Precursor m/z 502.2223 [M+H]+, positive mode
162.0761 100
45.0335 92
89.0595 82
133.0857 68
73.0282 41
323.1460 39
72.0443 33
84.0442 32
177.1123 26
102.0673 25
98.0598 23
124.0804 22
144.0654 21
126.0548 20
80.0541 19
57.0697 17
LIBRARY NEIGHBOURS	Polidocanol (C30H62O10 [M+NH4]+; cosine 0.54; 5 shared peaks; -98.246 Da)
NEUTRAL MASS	501.2170
CANDIDATE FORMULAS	C29H26F3N5 (+2.0 ppm), C24H40NO4PS2 (+2.8 ppm), C18H35N3O13 (-3.9 ppm), C18H34ClF6N5S (+4.5 ppm); 122 CHNOPSFCl formulas within 5 ppm
FORMULA	C18H35N3O13
FRAGMENTS	162.0761 C6H12NO4+; 89.0595 C4H9O2+; 45.0335 C2H5O+
NP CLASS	Carbohydrates; Polyols
SMILES	NC1C(OC2C(CO)OC(OC3C(CO)OC(O)C(N)C3O)C(N)C2O)OC(CO)C(O)C1O
NAME	D-Glucosaminide
REPORTED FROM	Mycosphaerella pinodes
INSTRUMENT	Orbitrap ID-X, MSn scans merged into one pseudo-MS2
COLLISION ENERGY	merged NCE 15/20/40/60
